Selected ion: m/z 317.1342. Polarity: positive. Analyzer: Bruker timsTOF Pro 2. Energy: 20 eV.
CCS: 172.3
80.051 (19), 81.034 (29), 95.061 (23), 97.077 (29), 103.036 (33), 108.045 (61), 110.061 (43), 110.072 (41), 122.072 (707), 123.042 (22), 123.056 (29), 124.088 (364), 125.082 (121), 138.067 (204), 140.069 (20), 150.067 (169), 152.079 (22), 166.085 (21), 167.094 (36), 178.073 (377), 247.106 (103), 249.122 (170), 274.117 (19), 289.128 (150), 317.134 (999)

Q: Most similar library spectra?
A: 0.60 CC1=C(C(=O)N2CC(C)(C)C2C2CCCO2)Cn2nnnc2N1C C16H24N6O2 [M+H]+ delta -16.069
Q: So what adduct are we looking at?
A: [M+H]+
Q: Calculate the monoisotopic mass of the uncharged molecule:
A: 316.1259
Q: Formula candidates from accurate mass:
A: C19H18F2O2 (-1.8 ppm), C12H15F3N6O (+3.1 ppm), C12H18F2N6S (-3.9 ppm), C11H17FN6O4 (-8.2 ppm), C19H21FOS (-8.8 ppm); 52 CHNOPSFCl formulas within 10 ppm
Q: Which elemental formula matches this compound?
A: C12H15F3N6O
Q: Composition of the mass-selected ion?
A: C12H16F3N6O+
Q: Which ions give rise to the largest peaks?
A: 249.122 C11H16F3N2O+; 247.106 C11H14F3N2O+; 178.073 C7H8N5O+; 110.061 C6H8NO+; 108.045 C6H6NO+
Q: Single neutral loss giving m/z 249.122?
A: CN4
Q: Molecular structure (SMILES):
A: CC1=C(C(=O)NC(C2CC2)C(F)(F)F)Cn2nnnc2N1C
Q: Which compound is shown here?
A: N-(1-cyclopropyl-2,2,2-trifluoroethyl)-4,5-dimethyl-4H,7H-[1,2,3,4]tetrazolo[1,5-a]pyrimidine-6-carboxamide
